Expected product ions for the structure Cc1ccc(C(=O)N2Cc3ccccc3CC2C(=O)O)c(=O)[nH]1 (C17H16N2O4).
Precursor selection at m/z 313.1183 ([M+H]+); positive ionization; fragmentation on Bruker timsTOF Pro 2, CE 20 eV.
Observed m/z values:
strong (>30%): 136.040 [C7H6NO2+] 132.082 [C9H10N+] 267.113 [C16H15N2O2+]
medium (5-30%): 295.108 [C17H15N2O3+] 154.052
weak (<5%): 178.085 [C10H12NO2+] 313.117 [C17H17N2O4+]
